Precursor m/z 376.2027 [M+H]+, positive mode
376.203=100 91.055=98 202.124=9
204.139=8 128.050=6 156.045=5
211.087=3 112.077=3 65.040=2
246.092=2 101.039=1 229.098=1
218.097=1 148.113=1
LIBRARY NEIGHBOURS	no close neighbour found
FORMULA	C23H25N3O2
FRAGMENTS	204.139 C13H18NO+; 202.124 C13H16NO+; 156.045 C10H6NO+; 128.050 C9H6N+; 91.055 C7H7+
DIAGNOSTIC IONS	91.055 = benzyl/tropylium
RDBE	13
NAME	N-[(4-benzyl-1,4-oxazepan-2-yl)methyl]quinoline-4-carboxamide
SMILES	O=C(NCC1CN(Cc2ccccc2)CCCO1)c1ccnc2ccccc12
INSTRUMENT	Bruker timsTOF Pro 2
COLLISION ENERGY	20/40/60 eV combined
CCS	189.9
